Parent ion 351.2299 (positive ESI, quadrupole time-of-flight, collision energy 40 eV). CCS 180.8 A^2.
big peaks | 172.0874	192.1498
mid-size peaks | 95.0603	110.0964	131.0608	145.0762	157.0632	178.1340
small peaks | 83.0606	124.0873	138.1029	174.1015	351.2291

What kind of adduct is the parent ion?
[M+H]+
Theoretical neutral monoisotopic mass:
350.2219
Give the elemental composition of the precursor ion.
C20H27N6+
Annotate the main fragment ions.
192.1498 C11H18N3+, 172.0874 C10H10N3+, 157.0632 C9H7N3+, 145.0762 C9H9N2+, 131.0608 C8H7N2+
What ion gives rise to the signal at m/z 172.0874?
C10H10N3+
Determine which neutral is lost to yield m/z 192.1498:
C9H9N3
Top-ranked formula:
C20H26N6
Rings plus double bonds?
11
Functional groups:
tertiary amine, aniline nitrogen, pyridine, piperidine, pyrazole
Q: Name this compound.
rac-N-methyl-N-{[(2R,3S)-1-methyl-2-(1-methyl-1H-pyrazol-5-yl)piperidin-3-yl]methyl}-1,6-naphthyridin-4-amine
Identify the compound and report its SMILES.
CN(CC1CCCN(C)C1c1ccnn1C)c1ccnc2ccncc12
